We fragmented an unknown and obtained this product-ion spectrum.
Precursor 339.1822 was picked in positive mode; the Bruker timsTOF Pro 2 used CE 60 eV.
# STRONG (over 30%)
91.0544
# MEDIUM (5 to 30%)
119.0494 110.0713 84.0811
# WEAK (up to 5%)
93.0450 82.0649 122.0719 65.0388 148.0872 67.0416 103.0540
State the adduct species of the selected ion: [M+H]+. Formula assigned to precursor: C19H23N4O2+. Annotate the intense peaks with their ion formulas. 119.0494 C8H7O+, 110.0713 C5H8N3+, 93.0450 C5H5N2+, 91.0544 C7H7+, 84.0811 C5H10N+. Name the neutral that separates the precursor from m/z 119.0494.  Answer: C11H16N4O. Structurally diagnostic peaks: 91.0544 = benzyl/tropylium, 84.0811 = tetrahydropyridinium (piperidine type). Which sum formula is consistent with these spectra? C19H22N4O2. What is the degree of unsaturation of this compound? 11. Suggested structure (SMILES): Cc1ccc(NC2CCN(C(=O)C3Cc4ccccc4O3)CC2)nn1.
